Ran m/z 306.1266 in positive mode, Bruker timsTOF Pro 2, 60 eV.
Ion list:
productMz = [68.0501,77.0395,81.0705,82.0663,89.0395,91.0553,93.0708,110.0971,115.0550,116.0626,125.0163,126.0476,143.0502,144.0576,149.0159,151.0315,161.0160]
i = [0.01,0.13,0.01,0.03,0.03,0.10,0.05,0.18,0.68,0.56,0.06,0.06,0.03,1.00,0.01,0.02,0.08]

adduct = [M+H]+
formula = C17H20ClNO2
smiles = O=C(C1CC1c1cccc(Cl)c1)N1CCC2CCC(O)C21
